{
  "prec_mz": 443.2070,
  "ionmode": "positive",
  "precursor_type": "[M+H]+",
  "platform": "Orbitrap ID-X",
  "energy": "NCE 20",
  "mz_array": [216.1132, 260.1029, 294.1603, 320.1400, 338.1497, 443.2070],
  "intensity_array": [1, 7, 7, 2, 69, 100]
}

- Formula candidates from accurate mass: C22H30F3N2O2P (+0.1 ppm), C26H26N4O3 (-1.7 ppm), C26H29ClF2N2 (+2.2 ppm), C17H35ClN4O5S (-4.4 ppm); 81 CHNOPSFCl formulas within 5 ppm
- Empirical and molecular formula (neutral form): C26H26N4O3
- Deduced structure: COc1cccc(NC(=O)c2cnn3c2NC2=C(C(=O)CC(C)(C)C2)C3c2ccccc2)c1
